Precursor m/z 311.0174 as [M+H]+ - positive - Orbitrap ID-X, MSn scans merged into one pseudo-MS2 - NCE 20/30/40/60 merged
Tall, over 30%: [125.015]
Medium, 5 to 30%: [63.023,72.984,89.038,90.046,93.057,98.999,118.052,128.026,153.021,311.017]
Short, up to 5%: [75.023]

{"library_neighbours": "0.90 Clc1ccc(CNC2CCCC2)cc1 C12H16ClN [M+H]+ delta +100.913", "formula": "C14H12Cl2N2S", "smiles": "S=C(NCc1cccc(Cl)c1)Nc1ccc(Cl)cc1"}
